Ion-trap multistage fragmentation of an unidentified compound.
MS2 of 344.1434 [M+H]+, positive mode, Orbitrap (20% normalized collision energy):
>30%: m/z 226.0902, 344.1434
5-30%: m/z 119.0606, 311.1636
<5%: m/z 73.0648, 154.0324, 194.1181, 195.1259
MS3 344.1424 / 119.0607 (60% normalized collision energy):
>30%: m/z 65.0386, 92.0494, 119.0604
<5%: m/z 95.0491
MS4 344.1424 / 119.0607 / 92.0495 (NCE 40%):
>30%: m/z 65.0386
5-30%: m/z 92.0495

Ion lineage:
C18H22N3O2S+, minus C11H15NO2S gives C7H7N2+, minus CHN gives C6H6N+
- what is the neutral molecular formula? C18H21N3O2S
- Into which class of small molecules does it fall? Benzimidazoles
- Molecular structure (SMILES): COCCCOc1ccnc(CSc2nc3ccccc3[nH]2)c1C
